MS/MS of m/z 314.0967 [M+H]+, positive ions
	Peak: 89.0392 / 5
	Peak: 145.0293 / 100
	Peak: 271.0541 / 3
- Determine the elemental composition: C16H15N3O2S
- Precursor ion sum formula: C16H16N3O2S+
- Note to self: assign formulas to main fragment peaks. 271.0541 C14H11N2O2S+, 145.0293 C9H5O2+, 89.0392 C7H5+
- Functional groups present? amide, tertiary amine, benzene ring, furan, thiazole
- Structure, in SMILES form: c1ccc2cc(C(=O)Nc3nc4c(s3)CN(C)CC4)oc2c1
- Which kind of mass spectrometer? Bruker timsTOF Pro 2
- Energy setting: 40 eV
- CCS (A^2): 181.1
